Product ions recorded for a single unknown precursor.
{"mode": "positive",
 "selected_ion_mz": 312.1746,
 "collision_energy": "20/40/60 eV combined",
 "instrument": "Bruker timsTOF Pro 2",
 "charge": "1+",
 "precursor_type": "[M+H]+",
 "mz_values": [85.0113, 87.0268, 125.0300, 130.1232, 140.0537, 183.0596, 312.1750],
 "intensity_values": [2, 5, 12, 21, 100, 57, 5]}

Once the [M+H]+ adduct is accounted for, M = 312.1746 - 1.0073 = 311.1673 Da.
25 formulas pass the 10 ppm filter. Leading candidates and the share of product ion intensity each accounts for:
C15H25N3O2S +1.8 ppm, 100%
C10H26ClN7S +4.6 ppm, 32%
C8H22FN9OS +6.8 ppm, 71%
C13H24F3N3S +9.7 ppm, 60%
C10H23F2N7S -9.8 ppm, 60%
In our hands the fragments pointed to C15H25N3O2S: +1.8 ppm, RDBE 5.
Fragment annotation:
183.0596 C8H11N2OS+, loss of C7H15NO
140.0537 C7H10NS+, loss of C8H16N2O2
130.1232 C7H16NO+, loss of C8H10N2OS
125.0300 C6H7NS+, loss of C9H19N2O2
So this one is 2-ethyl-N-[1-(5-ethyl-1,3-thiazol-2-yl)ethyl]-2-methylmorpholine-4-carboxamide, C15H25N3O2S, with SMILES CCc1cnc(C(C)NC(=O)N2CCOC(C)(CC)C2)s1.
